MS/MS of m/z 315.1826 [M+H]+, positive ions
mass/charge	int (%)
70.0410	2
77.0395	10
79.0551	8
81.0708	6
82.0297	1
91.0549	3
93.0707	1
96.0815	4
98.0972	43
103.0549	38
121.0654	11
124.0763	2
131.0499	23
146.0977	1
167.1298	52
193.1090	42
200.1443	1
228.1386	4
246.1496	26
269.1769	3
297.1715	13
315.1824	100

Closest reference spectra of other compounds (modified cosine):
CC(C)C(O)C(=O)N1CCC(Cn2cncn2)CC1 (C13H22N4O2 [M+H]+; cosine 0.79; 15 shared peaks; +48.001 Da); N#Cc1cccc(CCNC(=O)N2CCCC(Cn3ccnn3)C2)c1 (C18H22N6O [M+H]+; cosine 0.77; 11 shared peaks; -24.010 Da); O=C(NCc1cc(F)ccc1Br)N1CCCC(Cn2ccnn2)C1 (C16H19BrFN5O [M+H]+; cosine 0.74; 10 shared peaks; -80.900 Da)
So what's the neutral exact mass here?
314.1743
Neutral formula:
C17H22N4O2
What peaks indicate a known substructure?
77.0395 = phenyl
List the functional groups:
amide, alcohol, benzene ring, piperidine
What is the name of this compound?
(2S)-2-hydroxy-3-phenyl-1-{3-[(1H-1,2,4-triazol-1-yl)methyl]piperidin-1-yl}propan-1-one
Resolved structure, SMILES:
n1cnn(CC2CCCN(C(=O)C(O)Cc3ccccc3)C2)c1
MS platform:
Bruker timsTOF Pro 2
Which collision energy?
20/40/60 eV combined
Collision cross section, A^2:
169.6
